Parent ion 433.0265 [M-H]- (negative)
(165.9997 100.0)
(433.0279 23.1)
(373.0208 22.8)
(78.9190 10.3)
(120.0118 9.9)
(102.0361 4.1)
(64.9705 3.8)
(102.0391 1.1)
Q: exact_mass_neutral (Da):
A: 434.0333
Q: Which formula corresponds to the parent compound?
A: C16H23BrN2O3S2
Q: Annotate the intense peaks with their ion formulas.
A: 373.0208 C14H18BrN2O3S-; 165.9997 C4H8NO2S2-; 120.0118 C3H6NO2S-; 78.9190 Br-; 64.9705 HO2S-
Q: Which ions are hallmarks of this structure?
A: 78.9190 = bromide
Q: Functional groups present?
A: amide; sulfonamide; thioether; benzene ring; aryl bromide
Q: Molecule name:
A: 2-(3-bromophenyl)-2-methyl-N-[2-(thiomorpholine-4-sulfonyl)ethyl]propanamide
Q: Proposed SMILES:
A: CC(C)(C(=O)NCCS(=O)(=O)N1CCSCC1)c1cccc(Br)c1
Q: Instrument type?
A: Bruker timsTOF Pro 2
Q: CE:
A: 20/40/60 eV combined
Q: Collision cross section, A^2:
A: 188.2
